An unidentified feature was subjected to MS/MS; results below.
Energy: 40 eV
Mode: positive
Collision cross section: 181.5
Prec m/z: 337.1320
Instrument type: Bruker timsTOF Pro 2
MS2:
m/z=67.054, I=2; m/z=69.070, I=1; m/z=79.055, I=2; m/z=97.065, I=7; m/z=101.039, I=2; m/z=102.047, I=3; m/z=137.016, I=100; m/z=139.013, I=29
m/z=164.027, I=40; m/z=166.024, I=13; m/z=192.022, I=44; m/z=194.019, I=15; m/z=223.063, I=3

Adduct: [M+H]+
Formula: C17H21ClN2O3
Groups: alcohol, tertiary amine, benzene ring, aryl chloride
Smiles: CN(Cc1coc(-c2cccc(Cl)c2)n1)C1(CO)CCOCC1
Name: [4-({[2-(3-chlorophenyl)-1,3-oxazol-4-yl]methyl}(methyl)amino)oxan-4-yl]methanol
